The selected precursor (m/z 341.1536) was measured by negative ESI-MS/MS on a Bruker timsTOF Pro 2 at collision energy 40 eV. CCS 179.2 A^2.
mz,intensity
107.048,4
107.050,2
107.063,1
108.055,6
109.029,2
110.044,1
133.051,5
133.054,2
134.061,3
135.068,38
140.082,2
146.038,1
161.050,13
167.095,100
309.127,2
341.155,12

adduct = [M-H]-
formula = C17H19FN6O
smiles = COC1CN(Cc2cnn(-c3ccc(F)cc3)c2)CC1c1c[nH]nn1
